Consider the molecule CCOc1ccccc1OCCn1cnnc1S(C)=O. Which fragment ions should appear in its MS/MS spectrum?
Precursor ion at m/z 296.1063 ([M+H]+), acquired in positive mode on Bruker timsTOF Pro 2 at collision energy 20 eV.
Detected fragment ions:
over 30%: 149.060 [C9H9O2+]	268.076 [C11H14N3O3S+]	296.107 [C13H18N3O3S+]
5 to 30%: 137.060 [C8H9O2+]	250.065 [C11H12N3O2S+]	253.052 [C10H11N3O3S+]	281.083 [C12H15N3O3S+]
up to 5%: 128.028 [C4H6N3S+]	159.047	278.095 [C13H16N3O2S+]
